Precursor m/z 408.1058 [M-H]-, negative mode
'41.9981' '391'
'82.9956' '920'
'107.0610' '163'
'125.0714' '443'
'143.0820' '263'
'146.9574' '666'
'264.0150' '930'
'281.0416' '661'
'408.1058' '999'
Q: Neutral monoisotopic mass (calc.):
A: 409.1130
Q: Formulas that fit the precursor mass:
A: C18H23N3O4S2 (+0.2 ppm), C13H15F4N7O4 (+2.2 ppm), C16H20N5O6P (-5.0 ppm); 91 CHNOPSFCl formulas within 5 ppm
Q: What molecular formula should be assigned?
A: C18H23N3O4S2
Q: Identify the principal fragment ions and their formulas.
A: 281.0416 C12H13N2O2S2-; 264.0150 C12H10NO2S2-; 146.9574 C4H3O2S2-; 143.0820 C6H11N2O2-; 125.0714 C6H9N2O-; 107.0610 C6H7N2-; 82.9956 C4H3S-; 41.9981 CNO-
Q: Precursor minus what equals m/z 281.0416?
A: C6H9NO2
Q: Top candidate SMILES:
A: C(=O)(CCCCC(N)=O)NC(C)c1ccccc1NS(=O)(=O)c1cccs1
Q: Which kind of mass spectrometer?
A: Orbitrap ID-X
Q: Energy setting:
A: NCE 20/45/60 merged
